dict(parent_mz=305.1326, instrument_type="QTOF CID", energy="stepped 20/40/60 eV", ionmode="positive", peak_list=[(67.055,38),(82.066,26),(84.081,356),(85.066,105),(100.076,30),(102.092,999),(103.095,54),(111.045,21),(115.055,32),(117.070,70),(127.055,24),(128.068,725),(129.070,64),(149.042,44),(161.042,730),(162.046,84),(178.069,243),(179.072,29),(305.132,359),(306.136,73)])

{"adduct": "[M+H]+", "formula": "C16H20N2O2S", "smiles": "O=C(NCCc1csc2ccccc12)N1CCCC1CO", "name": "N-[2-(1-benzothiophen-3-yl)ethyl]-2-(hydroxymethyl)pyrrolidine-1-carboxamide"}
